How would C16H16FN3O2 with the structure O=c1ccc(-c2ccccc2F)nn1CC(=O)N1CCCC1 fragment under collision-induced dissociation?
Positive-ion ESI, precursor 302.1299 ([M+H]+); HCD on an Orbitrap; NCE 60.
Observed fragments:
TALL [> 30 %]: 72.0804 [C4H10N+]	148.0553	175.0663 [C10H8FN2+]	203.0612 [C11H8FN2O+]
MEDIUM [5–30 %]: 80.0127 [C4H2NO+]	124.0553	146.0523	160.0554	176.0504
